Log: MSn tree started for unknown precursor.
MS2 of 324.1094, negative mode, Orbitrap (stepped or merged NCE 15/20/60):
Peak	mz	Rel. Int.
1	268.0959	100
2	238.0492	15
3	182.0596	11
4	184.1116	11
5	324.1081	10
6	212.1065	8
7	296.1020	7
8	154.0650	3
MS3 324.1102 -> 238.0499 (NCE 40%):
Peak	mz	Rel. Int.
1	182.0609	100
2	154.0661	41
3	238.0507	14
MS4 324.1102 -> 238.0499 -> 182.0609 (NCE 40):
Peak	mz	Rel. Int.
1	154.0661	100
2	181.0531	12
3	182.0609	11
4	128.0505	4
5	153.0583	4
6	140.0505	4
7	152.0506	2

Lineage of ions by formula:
C16H14N5O3- -(C2H6N4)-> C14H8NO3- -(C2O2)-> C12H8NO-
1. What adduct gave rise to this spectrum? [M-H]-
2. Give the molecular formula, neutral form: C16H15N5O3
3. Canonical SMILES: CC1n2c(=O)c(C(=O)c3nn[nH]n3)c(O)c3cccc(c32)C1(C)C
4. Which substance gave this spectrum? 6-hydroxy-1,1,2-trimethyl-5-(1H-tetraazol-5-ylcarbonyl)-1,2-dihydro-4H-pyrrolo[3,2,1-ij]quinolin-4-one
